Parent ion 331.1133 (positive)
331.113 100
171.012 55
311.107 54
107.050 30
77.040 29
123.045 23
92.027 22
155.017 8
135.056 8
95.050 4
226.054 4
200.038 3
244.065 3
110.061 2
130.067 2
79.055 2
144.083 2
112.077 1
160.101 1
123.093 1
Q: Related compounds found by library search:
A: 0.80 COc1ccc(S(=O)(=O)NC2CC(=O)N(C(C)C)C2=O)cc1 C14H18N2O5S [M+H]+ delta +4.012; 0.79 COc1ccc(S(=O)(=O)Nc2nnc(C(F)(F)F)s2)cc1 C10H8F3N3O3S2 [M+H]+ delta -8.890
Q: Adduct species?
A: [M+H]+
Q: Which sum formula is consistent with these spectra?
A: C14H19FN2O4S
Q: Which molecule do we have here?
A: 2-fluoro-N-[1-(4-methoxybenzenesulfonyl)azetidin-3-yl]-2-methylpropanamide
Q: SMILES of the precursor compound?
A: COc1ccc(S(=O)(=O)N2CC(NC(=O)C(C)(C)F)C2)cc1
Q: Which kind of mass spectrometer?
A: Bruker timsTOF Pro 2
Q: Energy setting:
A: 20/40/60 eV combined
Q: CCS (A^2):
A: 172.3
